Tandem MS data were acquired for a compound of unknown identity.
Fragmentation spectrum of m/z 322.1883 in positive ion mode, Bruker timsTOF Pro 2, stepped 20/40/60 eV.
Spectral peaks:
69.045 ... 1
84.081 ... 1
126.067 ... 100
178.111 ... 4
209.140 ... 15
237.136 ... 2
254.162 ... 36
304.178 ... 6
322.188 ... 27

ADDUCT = [M+H]+
FORMULA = C15H23N5O3
NAME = N-{1-[(1,4-dimethyl-5-oxo-4,5-dihydro-1H-1,2,4-triazol-3-yl)methyl]-2-oxoazepan-3-yl}cyclopropanecarboxamide
SMILES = Cn1nc(CN2CCCCC(NC(=O)C3CC3)C2=O)n(C)c1=O
